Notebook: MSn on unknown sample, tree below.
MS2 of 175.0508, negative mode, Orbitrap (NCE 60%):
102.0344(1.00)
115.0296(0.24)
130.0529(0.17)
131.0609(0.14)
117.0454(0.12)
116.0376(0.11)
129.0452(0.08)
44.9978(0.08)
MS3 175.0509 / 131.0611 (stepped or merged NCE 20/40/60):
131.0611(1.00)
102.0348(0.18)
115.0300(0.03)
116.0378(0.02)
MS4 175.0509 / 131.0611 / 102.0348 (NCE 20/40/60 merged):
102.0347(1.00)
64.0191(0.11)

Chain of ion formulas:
C9H7N2O2-, minus CO2 gives C8H7N2-, minus CH3N gives C7H4N-
{"adduct": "[M-H]-", "formula": "C9H8N2O2", "smiles": "O=C(O)Cn1ncc2ccccc21"}
